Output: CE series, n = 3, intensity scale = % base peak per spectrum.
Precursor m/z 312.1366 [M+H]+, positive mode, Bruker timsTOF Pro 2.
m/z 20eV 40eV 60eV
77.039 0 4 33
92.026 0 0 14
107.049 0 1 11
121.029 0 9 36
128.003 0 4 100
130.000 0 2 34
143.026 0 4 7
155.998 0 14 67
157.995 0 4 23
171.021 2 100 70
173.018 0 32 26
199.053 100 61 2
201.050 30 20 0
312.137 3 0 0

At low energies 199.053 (C10H12ClO2+) dominates the spectrum; 128.003 (C6H5ClO+) does so at high energies.
Question: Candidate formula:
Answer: C16H22ClNO3
Question: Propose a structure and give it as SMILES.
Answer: C(c1cc(Cl)c(OC)c(OCC)c1)N1CC2C(CO)C2C1
